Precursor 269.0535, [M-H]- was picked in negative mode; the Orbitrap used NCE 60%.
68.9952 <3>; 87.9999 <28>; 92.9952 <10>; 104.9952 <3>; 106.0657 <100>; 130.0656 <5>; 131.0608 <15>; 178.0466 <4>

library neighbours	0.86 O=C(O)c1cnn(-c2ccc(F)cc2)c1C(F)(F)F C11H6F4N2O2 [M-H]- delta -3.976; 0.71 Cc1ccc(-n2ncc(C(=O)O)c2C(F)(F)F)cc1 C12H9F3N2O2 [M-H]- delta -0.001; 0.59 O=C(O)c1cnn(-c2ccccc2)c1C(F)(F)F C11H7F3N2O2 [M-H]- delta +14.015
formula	C12H9F3N2O2
precursor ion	C12H8F3N2O2-
smiles	C(=O)(O)c1cnn(-c2cccc(C)c2)c1C(F)(F)F
